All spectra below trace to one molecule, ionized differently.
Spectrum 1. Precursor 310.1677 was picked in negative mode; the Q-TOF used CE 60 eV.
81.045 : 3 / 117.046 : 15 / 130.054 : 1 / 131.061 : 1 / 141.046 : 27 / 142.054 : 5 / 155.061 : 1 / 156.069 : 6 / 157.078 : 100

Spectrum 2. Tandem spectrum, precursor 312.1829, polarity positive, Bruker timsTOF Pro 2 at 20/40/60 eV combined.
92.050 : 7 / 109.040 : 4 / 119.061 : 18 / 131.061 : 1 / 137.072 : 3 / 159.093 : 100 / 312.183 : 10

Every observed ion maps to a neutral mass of 311.1750 from 310.1677 as [M-H]-; 311.1756 from 312.1829 as [M+H]+.
{"formula": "C17H21N5O", "fragments": "from the [M+H]+ precursor, 159.093 C10H11N2+; 137.072 C7H9N2O+; 119.061 C7H7N2+; 109.040 C5H5N2O+; 92.050 C6H6N+", "smiles": "CCn1nc(C)cc1C(=O)NC(C)(C)c1nc2ccccc2[nH]1", "name": "N-[2-(1H-1,3-benzodiazol-2-yl)propan-2-yl]-1-ethyl-3-methyl-1H-pyrazole-5-carboxamide"}
